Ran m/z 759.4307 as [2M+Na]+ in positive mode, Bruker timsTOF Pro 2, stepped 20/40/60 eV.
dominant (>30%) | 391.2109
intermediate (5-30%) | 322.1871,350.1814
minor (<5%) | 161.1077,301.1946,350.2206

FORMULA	C21H28N4O2
FRAGMENTS	391.2109 C21H28N4NaO2+
GROUPS	tertiary amine, urea, benzene ring, piperidine, pyrrolidine
SMILES	Cc1noc(C)c1NC(=O)N1CCC2(CCCN(Cc3ccccc3)C2)C1
NAME	7-benzyl-N-(3,5-dimethyl-1,2-oxazol-4-yl)-2,7-diazaspiro[4.5]decane-2-carboxamide
